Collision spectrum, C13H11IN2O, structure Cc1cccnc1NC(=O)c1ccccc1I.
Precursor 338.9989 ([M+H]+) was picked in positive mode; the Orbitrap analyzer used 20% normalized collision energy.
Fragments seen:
Mz 110.0596 Int 0.07; Mz 230.9300 Int 0.30 C7H4IO+;
Mz 320.9878 Int 0.45 C13H10IN2+; Mz 338.9983 Int 1.00 C13H12IN2O+
